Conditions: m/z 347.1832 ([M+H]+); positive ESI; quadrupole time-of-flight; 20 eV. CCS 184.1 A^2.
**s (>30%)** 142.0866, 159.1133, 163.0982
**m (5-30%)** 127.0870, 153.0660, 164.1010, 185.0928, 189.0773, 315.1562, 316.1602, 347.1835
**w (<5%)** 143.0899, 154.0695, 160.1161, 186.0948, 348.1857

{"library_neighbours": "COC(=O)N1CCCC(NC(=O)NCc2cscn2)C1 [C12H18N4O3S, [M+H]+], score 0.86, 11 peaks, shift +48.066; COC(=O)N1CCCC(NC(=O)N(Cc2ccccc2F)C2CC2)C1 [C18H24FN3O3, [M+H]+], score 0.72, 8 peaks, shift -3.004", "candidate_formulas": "C16H22N6O3 (+1.7 ppm), C12H27FN2O8 (+2.3 ppm), C17H31O3PS (+8.0 ppm), C16H27FN2O3S (+9.5 ppm); 49 CHNOPSFCl formulas within 10 ppm", "formula": "C16H22N6O3", "fragments": "163.0982 C8H11N4+, 159.1133 C7H15N2O2+, 142.0866 C7H12NO2+", "smiles": "COC(=O)N1CCCC(NC(=O)Nc2cnc3c(c2)c(C)nn3C)C1"}
